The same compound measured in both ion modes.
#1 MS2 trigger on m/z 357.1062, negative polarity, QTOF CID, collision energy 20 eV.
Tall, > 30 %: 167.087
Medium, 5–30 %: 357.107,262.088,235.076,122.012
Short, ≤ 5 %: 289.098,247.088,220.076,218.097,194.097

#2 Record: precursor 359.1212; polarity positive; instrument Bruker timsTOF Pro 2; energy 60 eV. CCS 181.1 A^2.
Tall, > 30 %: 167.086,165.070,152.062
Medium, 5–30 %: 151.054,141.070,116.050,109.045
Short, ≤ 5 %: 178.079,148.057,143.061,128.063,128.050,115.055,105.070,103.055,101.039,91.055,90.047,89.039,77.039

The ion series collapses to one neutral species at 358.1135 from 357.1062 as [M-H]-; 358.1139 from 359.1212 as [M+H]+.
1. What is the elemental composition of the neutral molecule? C19H16F2N2O3
2. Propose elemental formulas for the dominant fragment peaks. from the [M+H]+ precursor, 167.086 C13H11+; 165.070 C13H9+; 91.055 C7H7+; 90.047 C7H6+
3. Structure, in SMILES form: Cc1onc(OC(F)F)c1NC(=O)C(c1ccccc1)c1ccccc1
4. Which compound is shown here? N-[3-(difluoromethoxy)-5-methyl-1,2-oxazol-4-yl]-2,2-diphenylacetamide
